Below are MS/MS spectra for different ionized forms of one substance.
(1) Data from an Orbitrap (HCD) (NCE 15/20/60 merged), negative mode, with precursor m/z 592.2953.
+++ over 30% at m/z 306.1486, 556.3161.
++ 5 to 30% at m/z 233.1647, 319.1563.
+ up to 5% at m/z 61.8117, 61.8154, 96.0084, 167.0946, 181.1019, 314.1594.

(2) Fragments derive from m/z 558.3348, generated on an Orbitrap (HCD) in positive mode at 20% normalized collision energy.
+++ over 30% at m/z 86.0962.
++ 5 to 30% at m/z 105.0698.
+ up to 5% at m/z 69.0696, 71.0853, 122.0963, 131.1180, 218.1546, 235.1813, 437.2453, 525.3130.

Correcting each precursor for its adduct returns 557.3259 from 592.2953 as [M+Cl]-; 557.3275 from 558.3348 as [M+H]+.
formula: C34H43N3O4
fragments: from the [M+Cl]- precursor, 556.3161 C34H42N3O4-; 181.1019 C14H13-; 96.0084 C4H2NO2-
class: Organic acids and derivatives > Carboxylic acids and derivatives > Amino acids, peptides, and analogues
smiles: Cc1cc(CCCC(CC(=O)NO)C(=O)NC(C(=O)NC(C)c2ccccc2)C(C)(C)C)ccc1-c1ccccc1
